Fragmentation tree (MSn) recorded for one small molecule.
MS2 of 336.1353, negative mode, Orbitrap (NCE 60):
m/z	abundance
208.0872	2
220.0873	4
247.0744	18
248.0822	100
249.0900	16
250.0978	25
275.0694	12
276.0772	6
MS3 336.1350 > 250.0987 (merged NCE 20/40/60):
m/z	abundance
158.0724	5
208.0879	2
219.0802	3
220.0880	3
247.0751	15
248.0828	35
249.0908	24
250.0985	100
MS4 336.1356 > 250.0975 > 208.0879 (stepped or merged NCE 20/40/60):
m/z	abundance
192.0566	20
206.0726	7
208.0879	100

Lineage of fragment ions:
C19H18N3O3- -(C4H6O2)-> C15H12N3O- -(C2H2O)-> C13H10N3-
Which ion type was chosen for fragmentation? [M-H]-. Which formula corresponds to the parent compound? C19H19N3O3. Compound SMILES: Cc1ccc2c(Nc3ccc(O)cc3)c(C(=O)OC(C)C)cnc2n1. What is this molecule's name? PROPAN-2-YL 4-[(4-HYDROXYPHENYL)AMINO]-7-METHYL-1,8-NAPHTHYRIDINE-3-CARBOXYLATE.
